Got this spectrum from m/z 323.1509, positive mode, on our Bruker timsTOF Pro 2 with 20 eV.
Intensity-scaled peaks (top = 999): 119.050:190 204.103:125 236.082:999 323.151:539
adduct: [M+H]+
neutral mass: 322.1430
fragments: 236.082 C14H10N3O+, 204.103 C12H14NO2+, 119.050 C8H7O+
neutral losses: C4H9NO (morpholine) to 236.082
formula: C18H18N4O2
smiles: N#Cc1ccc(NCc2cccc(C(=O)N3CCOCC3)c2)nc1
